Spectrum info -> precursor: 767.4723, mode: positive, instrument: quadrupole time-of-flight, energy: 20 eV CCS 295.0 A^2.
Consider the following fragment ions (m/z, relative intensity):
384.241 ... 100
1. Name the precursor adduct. [2M+H]+
2. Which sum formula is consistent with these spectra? C21H29N5O2
